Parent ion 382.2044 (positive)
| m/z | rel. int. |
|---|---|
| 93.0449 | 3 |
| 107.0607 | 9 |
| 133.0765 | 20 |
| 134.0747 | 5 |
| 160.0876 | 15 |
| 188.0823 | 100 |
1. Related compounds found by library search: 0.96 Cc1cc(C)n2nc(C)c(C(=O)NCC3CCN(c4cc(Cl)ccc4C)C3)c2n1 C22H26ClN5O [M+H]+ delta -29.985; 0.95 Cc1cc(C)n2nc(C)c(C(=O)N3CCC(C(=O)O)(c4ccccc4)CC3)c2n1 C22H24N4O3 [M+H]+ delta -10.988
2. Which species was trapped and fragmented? [M+H]+
3. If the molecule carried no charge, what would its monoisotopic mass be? 381.1965
4. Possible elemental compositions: C21H24FN5O (+1.7 ppm), C24H23N5 (+4.7 ppm), C18H30F3NO2S (+5.7 ppm), C20H32ClN3S (-9.0 ppm), C13H25F2N7O4 (+9.2 ppm); 51 CHNOPSFCl formulas within 10 ppm
5. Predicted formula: C21H24FN5O
6. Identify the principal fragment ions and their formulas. 188.0823 C10H10N3O+, 107.0607 C6H7N2+
7. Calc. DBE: 12
8. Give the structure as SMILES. Cc1cc(C)n2nc(C)c(C(=O)NC3CCN(c4cccc(F)c4)CC3)c2n1
9. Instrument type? Bruker timsTOF Pro 2
10. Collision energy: 60 eV
11. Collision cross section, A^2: 194.2
